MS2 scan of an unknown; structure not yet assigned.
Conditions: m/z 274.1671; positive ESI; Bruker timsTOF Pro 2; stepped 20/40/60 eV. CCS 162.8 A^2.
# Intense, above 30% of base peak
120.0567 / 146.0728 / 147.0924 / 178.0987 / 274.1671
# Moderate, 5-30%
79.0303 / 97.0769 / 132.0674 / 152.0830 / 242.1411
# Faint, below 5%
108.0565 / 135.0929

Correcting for [M+H]+, the parent compound comes out at 274.1671 - 1.0073 = 273.1598 Da.
Candidates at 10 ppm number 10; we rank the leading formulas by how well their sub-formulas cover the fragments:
C14H19N5O +3.2 ppm, 97%
C11H20FN5O2 -1.0 ppm, 35%
C6H21ClFN9 +2.1 ppm, 21%
C12H24N3O2P -2.9 ppm, 21%
C9H19F4N5 +7.9 ppm, 19%
C14H19N5O (+3.2 ppm, RDBE 8) gives the best fit to the product ions.
Fragment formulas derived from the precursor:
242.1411 C13H16N5+, loss of methanol (CH4O)
178.0987 C9H12N3O+, loss of C5H8N2
152.0830 C7H10N3O+, loss of C7H10N2
147.0924 C9H11N2+, loss of C5H9N3O
146.0728 C8H8N3+, loss of C6H12N2O
132.0674 C8H8N2+, loss of C6H12N3O
120.0567 C6H6N3+, loss of C8H14N2O
97.0769 C5H9N2+, loss of C9H11N3O
79.0303 C4H3N2+, loss of C10H17N3O
The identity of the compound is c1(N2CC(OC)CC2c2nc(C)c(C)[nH]2)ncccn1, formula C14H19N5O.
